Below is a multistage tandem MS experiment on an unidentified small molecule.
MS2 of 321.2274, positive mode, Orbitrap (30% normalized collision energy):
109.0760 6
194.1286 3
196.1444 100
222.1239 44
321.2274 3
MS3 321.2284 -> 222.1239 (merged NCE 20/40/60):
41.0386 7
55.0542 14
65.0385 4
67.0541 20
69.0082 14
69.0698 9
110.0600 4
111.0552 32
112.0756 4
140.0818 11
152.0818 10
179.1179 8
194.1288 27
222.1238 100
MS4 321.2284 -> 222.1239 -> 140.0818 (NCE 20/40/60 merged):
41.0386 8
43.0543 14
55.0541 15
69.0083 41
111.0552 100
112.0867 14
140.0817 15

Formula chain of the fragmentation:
C17H29N4O2+ -(C6H13N)-> C11H16N3O2+
Q: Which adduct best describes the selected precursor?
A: [M+H]+
Q: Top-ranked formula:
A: C17H28N4O2
Q: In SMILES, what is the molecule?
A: CC(C)c1nnc(C2CCN(C(=O)NC3CCCCC3)CC2)o1
